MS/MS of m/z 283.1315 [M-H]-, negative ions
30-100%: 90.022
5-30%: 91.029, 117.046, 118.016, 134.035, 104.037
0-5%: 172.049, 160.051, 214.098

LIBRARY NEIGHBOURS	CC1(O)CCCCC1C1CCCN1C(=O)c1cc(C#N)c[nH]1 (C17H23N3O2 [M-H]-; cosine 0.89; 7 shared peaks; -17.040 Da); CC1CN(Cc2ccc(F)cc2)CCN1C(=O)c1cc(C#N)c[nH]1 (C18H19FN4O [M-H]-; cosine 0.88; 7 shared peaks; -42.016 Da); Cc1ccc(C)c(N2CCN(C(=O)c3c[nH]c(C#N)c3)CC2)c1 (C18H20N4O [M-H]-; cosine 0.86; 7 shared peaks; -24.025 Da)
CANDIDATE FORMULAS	C14H16N6O (+0.8 ppm), C10H21FN2O6 (+1.4 ppm), C10H24N2O5S (-6.4 ppm), C9H22FN4O3P (-9.1 ppm); 25 CHNOPSFCl formulas within 10 ppm
FORMULA	C14H16N6O
PRECURSOR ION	C14H15N6O-
FRAGMENTS	134.035 C6H4N3O-, 117.046 C7H5N2-, 104.037 C6H4N2-, 91.029 C5H3N2-, 90.022 C5H2N2-
SMILES	N#Cc1c[nH]c(C(=O)N2CCC(Cn3ccnn3)CC2)c1
INSTRUMENT	Bruker timsTOF Pro 2
COLLISION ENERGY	60 eV
CCS	183.2
